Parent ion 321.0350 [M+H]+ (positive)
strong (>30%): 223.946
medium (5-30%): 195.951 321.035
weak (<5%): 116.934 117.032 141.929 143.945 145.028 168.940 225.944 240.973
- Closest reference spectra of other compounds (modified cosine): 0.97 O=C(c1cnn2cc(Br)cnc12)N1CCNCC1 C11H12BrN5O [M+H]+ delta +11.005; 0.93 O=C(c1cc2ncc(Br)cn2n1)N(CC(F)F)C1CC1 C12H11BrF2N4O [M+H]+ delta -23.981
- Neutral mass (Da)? 320.0273
- Elemental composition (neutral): C13H13BrN4O
- How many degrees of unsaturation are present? 9
- Translate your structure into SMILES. O=C(NC1CC=CCC1)c1cnn2cc(Br)cnc12
- MS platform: Bruker timsTOF Pro 2
- Which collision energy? stepped 20/40/60 eV
- Collision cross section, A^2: 164.1
